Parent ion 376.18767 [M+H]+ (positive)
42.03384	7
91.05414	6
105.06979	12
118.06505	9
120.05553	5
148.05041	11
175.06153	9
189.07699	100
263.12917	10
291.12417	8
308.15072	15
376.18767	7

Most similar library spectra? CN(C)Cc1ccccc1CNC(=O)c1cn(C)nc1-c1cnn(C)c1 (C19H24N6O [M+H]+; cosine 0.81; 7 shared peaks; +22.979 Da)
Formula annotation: C20H21N7O
Top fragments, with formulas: 308.15072 C17H18N5O+; 291.12417 C17H15N4O+; 189.07699 C9H9N4O+; 175.06153 C8H7N4O+; 118.06505 C8H8N+; 105.06979 C8H9+; 91.05414 C7H7+; 42.03384 C2H4N+
Functional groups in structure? amide, benzene ring, pyrazole
What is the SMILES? Cn1cc(-c2nn(C)cc2C(=O)NCc2cccc(Cn3cccn3)c2)cn1
Molecule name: 1,1'-dimethyl-N-({3-[(1H-pyrazol-1-yl)methyl]phenyl}methyl)-1H,1'H-[3,4'-bipyrazole]-4-carboxamide
MS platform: Orbitrap ID-X, MSn scans merged into one pseudo-MS2
Energy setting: NCE 20/30/40/60 merged
